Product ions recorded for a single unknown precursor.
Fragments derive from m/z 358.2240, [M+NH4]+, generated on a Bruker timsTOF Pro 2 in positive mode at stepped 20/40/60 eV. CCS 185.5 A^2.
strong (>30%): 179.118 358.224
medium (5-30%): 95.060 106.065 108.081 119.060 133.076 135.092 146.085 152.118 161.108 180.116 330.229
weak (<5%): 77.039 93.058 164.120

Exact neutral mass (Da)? 340.1899
How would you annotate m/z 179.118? C10H15N2O+
Neutral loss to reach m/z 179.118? C9H13N3O
Characteristic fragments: 77.039 = phenyl
Formula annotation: C19H24N4O2
double_bond_equivalents: 10
What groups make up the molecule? amide, urea, benzene ring, pyridine
SMILES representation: CC(NC(=O)NCCC(=O)N(C)C)c1ccc(-c2cccnc2)cc1
